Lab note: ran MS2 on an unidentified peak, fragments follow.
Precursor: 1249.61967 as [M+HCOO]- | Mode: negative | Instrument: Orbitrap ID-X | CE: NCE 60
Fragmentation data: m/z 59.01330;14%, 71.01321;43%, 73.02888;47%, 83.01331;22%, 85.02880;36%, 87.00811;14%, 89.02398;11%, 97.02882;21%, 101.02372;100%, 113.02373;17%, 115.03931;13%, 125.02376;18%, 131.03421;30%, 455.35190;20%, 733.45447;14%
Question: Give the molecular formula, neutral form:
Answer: C59H96O25
Question: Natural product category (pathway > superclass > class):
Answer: Terpenoids; Triterpenoids; Oleanane triterpenoids
Question: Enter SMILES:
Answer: CC1OC(OC2C(CO)OC(OCC3OC(OC(=O)C45CCC(C)(C)CC4C4=CCC6C7(C)CCC(OC8OCC(O)C(O)C8OC8OC(C)C(O)C(O)C8O)C(C)(C)C7CCC6(C)C4(C)CC5)C(O)C(O)C3O)C(O)C2O)C(O)C(O)C1O
Question: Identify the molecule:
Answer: Hederasaponin B
Question: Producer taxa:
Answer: Hedera helix, Eleutherococcus senticosus, Anemone flaccida and 12 more
